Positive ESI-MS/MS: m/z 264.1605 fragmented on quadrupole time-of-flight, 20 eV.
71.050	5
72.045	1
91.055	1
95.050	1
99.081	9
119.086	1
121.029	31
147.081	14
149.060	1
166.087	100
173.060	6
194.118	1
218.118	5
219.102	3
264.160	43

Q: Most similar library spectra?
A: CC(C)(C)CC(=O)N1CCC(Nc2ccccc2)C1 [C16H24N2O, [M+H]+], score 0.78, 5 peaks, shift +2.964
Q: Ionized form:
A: [M+H]+
Q: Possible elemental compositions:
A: C15H21NO3 (+4.1 ppm), C13H18FN5 (-5.3 ppm), C12H25NO3S (-8.7 ppm), C10H19F2N5O (-9.7 ppm), C8H18FN7O2 (+10.0 ppm); 10 CHNOPSFCl formulas within 10 ppm
Q: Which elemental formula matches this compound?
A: C15H21NO3
Q: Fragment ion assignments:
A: 218.118 C13H16NO2+, 173.060 C11H9O2+, 166.087 C9H12NO2+, 147.081 C10H11O+, 121.029 C7H5O2+, 99.081 C6H11O+, 71.050 C4H7O+
Q: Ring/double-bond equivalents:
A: 6
Q: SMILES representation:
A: C1(Oc2ccc(C(=O)NCC)cc2)CC(OCC)C1
Q: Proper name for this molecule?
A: 4-(3-ethoxycyclobutoxy)-N-ethylbenzamide
